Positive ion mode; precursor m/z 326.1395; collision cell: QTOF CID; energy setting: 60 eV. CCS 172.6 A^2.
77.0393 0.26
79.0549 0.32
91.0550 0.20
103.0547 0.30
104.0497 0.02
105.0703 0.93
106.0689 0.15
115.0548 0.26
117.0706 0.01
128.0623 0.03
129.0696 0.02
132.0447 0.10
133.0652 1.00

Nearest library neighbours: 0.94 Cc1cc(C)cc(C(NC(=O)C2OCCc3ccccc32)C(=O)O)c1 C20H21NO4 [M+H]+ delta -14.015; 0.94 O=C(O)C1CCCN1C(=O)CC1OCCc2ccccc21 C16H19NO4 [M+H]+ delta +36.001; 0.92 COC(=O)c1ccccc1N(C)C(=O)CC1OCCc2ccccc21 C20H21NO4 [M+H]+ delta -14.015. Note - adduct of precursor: [M+H]+. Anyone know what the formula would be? C19H19NO4. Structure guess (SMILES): O=C(O)Cc1ccccc1NC(=O)CC1OCCc2ccccc21.
